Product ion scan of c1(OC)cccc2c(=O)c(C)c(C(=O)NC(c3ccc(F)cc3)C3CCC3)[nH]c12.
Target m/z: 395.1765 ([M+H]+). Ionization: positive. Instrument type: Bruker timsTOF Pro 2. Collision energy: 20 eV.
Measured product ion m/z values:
INTENSE (over 30%):
163.092 [C11H12F+], 233.093 [C12H13N2O3+]
MODERATE (5 to 30%):
109.045 [C7H6F+], 188.071 [C11H10NO2+], 216.066 [C12H10NO3+], 395.177 [C23H24FN2O3+]
CCS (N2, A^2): 198.3
